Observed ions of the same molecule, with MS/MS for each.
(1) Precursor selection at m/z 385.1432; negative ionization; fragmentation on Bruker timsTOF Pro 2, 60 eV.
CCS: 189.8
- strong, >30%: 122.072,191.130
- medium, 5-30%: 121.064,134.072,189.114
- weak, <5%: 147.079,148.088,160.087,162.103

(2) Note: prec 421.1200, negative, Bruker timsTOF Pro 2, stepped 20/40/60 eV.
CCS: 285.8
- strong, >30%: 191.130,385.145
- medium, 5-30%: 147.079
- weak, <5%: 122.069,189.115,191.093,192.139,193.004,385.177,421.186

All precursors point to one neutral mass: 386.1505 from 385.1432 as [M-H]-, 386.1506 from 421.1200 as [M+Cl]-.
1. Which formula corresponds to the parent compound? C20H23ClN4O2
2. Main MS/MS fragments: from the [M+Cl]- precursor, 385.145 C20H22ClN4O2-, 191.130 C10H15N4-
3. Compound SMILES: C(=O)(Cc1cc(Cl)cc2c1OCC2)N1CCCC(c2n[nH]c(C3CC3)n2)C1
